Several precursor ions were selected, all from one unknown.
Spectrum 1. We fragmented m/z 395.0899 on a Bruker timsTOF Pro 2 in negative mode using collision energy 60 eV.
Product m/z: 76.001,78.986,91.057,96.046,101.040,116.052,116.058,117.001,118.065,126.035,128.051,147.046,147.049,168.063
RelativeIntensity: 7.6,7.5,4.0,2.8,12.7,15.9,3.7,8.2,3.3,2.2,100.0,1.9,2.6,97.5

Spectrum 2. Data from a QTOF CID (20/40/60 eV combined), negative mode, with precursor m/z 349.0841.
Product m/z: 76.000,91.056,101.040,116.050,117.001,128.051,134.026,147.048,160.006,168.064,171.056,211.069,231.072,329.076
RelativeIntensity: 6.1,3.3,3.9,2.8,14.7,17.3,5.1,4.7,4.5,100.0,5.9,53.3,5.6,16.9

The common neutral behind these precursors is 350.0917 from 395.0899 as [M+HCOO]-, 350.0914 from 349.0841 as [M-H]-.
1. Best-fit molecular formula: C14H17F3N2O3S
2. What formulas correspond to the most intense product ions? from the [M+HCOO]- precursor, 168.063 C9H8F2N-; 128.051 C9H6N-; 117.001 C4H5O2S-; 101.040 C8H5-; 76.001 C2F2N-
3. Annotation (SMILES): O=C(NC1CCS(=O)(=O)C1)NC(Cc1ccccc1)C(F)(F)F
